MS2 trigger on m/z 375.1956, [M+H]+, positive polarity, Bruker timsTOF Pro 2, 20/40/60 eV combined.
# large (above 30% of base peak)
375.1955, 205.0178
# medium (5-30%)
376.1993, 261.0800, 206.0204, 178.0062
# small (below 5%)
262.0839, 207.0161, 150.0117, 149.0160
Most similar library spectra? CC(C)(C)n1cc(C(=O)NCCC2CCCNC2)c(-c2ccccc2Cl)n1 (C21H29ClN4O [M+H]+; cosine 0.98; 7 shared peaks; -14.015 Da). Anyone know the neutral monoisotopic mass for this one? 374.1873. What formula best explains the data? C20H27ClN4O. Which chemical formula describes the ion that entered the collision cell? C20H28ClN4O+. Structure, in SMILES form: CC(C)(C)n1cc(C(=O)NCC2CCCNC2)c(-c2ccccc2Cl)n1.
